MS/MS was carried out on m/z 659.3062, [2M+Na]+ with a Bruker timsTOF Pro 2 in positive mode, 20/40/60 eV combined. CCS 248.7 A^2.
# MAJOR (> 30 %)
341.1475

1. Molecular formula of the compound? C17H22N2O4
